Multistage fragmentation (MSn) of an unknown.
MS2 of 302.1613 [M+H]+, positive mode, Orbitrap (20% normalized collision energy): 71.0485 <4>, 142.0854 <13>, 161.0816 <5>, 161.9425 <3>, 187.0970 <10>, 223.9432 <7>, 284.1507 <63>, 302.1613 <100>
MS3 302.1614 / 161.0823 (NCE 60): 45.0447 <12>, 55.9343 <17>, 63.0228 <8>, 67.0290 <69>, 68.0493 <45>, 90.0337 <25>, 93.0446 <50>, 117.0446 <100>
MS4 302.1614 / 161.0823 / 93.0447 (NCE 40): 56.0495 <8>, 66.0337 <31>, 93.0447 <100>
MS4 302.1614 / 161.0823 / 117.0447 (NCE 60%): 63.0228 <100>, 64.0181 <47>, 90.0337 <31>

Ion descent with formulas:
C15H20N5O2+, minus C7H11NO2 gives C8H9N4+, minus C3H4N2 gives C5H5N2+
C15H20N5O2+, minus C7H11NO2 gives C8H9N4+, minus CH4N2 gives C7H5N2+
What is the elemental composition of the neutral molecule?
C15H19N5O2
Suggested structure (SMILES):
O=C(NCCNc1cc(-n2cccc2)ncn1)C1CCCO1
